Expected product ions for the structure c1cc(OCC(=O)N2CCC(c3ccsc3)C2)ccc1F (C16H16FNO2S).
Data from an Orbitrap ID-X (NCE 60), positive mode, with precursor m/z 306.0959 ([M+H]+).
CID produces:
Mass,Relative
110.0181,100
125.0289,37
135.0259,29
124.0337,27
97.0103,26
43.0415,26
137.0416,23
125.0395,21
72.0440,20
85.0518,18
123.0258,15
42.0337,13
